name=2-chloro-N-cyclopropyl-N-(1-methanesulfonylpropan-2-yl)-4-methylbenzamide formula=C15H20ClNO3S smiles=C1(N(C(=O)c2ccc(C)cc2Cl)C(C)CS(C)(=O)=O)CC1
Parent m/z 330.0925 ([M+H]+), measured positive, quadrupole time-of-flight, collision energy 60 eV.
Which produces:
153.012 490 C8H6ClO+
125.016 999 C7H6Cl+
99.001 140
89.039 232 C7H5+
CCS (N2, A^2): 166.1
